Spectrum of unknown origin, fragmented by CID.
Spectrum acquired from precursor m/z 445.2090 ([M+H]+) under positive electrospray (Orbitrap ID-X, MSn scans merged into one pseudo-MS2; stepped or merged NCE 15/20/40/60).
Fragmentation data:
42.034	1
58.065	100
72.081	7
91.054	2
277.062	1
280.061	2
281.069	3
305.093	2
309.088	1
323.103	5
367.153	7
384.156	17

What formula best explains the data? C22H28N4O6
What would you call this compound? Banoxantrone
Structure, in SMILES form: c1(NCC[N+](C)(C)[O-])ccc(NCC[N+](C)(C)[O-])c2c1C(=O)c1c(O)ccc(O)c1C2=O
